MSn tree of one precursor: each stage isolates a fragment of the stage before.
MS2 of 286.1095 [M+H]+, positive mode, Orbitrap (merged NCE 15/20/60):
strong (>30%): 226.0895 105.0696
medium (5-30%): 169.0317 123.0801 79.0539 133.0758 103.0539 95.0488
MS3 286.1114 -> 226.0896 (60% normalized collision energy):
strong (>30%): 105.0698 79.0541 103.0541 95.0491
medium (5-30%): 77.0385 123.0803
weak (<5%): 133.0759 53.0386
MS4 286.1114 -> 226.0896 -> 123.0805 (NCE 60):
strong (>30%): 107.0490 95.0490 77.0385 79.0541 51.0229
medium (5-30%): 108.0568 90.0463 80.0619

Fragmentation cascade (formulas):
C13H20NO4S+ -(C2H4O2)-> C11H16NO2S+
FORMULA: C13H19NO4S
SMILES: CCN(CCC(=O)O)S(=O)(=O)c1ccc(C)c(C)c1
